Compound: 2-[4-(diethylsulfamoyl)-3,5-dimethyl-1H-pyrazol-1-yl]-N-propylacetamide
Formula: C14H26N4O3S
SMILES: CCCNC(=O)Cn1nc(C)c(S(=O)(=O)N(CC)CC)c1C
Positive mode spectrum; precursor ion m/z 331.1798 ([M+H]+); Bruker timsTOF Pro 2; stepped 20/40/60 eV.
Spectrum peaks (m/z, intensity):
+++ [> 30 %]: 258.092,331.180
++ [5–30 %]: 86.006,109.077,123.056,127.033,155.028,171.023,173.039,212.086,240.081,244.112
CCS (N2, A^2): 180.8
